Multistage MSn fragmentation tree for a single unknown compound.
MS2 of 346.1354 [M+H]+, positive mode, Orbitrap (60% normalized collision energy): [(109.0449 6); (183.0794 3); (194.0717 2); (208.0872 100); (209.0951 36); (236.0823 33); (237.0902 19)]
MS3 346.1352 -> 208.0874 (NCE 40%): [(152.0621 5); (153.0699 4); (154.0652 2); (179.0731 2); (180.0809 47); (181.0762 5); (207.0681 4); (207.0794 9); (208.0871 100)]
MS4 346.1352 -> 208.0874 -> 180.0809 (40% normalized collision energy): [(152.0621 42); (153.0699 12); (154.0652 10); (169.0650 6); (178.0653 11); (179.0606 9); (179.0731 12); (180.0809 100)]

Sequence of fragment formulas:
C21H17FN3O+ -(C8H7FO)-> C13H10N3+ -(N2)-> C13H10N+
From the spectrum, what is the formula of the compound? C21H16FN3O
Which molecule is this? LolCDE-IN-1
Resolved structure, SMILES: Fc1ccc(COc2cccc(-c3[nH]ncc3-c3ccncc3)c2)cc1
